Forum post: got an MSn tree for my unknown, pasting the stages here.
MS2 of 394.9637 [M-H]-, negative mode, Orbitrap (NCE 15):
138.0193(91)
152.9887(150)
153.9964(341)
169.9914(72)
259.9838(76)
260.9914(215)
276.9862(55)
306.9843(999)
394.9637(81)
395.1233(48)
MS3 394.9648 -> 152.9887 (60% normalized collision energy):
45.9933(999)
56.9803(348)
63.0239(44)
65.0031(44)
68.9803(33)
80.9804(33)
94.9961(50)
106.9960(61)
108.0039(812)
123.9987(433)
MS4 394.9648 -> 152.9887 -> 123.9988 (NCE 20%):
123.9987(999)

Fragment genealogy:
C14H7N2O8S2- -(C8H4NO6S)-> C6H3NO2S-
formula: C14H8N2O8S2
smiles: O=C(O)c1cc(SSc2ccc([N+](=O)[O-])c(C(=O)O)c2)ccc1[N+](=O)[O-]
